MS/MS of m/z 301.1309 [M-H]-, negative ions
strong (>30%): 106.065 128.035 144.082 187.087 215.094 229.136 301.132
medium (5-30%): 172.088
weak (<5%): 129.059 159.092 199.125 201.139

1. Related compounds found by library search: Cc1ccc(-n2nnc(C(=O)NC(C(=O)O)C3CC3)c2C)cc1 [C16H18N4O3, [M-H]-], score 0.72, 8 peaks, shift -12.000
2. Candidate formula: C15H18N4O3
3. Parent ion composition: C15H17N4O3-
4. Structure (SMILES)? Cc1cccc(-n2nnc(C(=O)NCC(C)C(=O)O)c2C)c1
5. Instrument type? Bruker timsTOF Pro 2
6. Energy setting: 20 eV
7. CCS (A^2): 182.9
